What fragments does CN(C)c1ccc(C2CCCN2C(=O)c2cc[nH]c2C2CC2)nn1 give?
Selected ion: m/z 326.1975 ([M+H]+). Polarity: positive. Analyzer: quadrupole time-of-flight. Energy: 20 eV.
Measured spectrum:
strong (>30%): 193.146 [C10H17N4+]
medium (5-30%): 134.061 [C8H8NO+] 176.119 [C10H14N3+] 326.198 [C18H24N5O+]
weak (<5%): 219.125 [C11H15N4O+]
